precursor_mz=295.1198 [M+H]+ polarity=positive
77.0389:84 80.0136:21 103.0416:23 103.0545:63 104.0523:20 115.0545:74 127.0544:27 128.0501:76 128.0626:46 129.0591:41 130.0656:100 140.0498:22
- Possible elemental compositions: C16H14N4O2 (+2.9 ppm), C15H18O6 (+7.4 ppm), C13H18N4O2S (-8.6 ppm); 33 CHNOPSFCl formulas within 10 ppm
- Suggest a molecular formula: C16H14N4O2
- Structural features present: benzene ring
- What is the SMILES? O=c1ccc(-c2ccccc2)nn1Cc1noc(C2CC2)n1
- Which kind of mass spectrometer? Bruker timsTOF Pro 2
- CE: 60 eV
- Collision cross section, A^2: 169.2
